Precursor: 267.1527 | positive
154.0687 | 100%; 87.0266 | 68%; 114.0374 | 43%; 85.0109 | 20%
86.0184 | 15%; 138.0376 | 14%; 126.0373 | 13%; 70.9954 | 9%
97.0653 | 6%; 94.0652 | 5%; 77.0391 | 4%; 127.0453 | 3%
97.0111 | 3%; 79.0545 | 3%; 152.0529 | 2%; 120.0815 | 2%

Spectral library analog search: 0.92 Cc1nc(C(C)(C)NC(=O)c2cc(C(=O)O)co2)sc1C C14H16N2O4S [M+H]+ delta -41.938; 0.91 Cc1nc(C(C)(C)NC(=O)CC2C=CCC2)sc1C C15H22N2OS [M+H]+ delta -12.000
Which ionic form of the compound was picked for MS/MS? [M+H]+
MolecularFormula: C14H22N2OS
What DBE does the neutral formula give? 5
Propose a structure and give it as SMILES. Cc1nc(C(C)(C)NC(=O)C2CC2(C)C)sc1C
Instrument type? Bruker timsTOF Pro 2
Which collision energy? 60 eV
CCS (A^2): 165.3
